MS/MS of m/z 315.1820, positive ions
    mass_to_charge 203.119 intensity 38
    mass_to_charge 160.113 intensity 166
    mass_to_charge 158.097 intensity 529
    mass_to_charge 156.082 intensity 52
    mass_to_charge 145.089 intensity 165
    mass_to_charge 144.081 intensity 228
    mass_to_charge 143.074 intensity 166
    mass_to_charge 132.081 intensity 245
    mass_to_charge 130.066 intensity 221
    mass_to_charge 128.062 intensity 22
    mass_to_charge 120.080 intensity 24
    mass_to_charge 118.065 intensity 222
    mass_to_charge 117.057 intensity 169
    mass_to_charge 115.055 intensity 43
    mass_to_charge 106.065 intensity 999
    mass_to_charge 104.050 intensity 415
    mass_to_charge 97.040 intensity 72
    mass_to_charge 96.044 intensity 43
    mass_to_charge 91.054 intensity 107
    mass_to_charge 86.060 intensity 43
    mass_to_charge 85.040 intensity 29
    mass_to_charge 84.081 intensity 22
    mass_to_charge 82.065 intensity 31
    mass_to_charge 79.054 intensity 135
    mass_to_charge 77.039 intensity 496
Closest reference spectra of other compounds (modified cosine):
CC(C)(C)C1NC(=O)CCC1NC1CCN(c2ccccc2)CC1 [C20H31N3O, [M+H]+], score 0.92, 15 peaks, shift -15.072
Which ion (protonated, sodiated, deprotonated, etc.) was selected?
[M+H]+
Neutral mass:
314.1743
Formulas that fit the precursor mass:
C17H22N4O2 (+1.4 ppm), C12H25F3N4S (-1.5 ppm), C17H30OS2 (+2.9 ppm), C12H28FN2O4P (-7.5 ppm); 28 CHNOPSFCl formulas within 10 ppm
So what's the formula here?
C17H22N4O2
Molecular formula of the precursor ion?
C17H23N4O2+
RDB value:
9
Assigned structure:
c1(C)onc(C)c1NC(=O)NCC1CCN(c2ccccc2)C1
Can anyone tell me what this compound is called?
3-(3,5-dimethyl-1,2-oxazol-4-yl)-1-[(1-phenylpyrrolidin-3-yl)methyl]urea
Instrument:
Bruker timsTOF Pro 2
Energy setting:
60 eV
CCS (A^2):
176.3
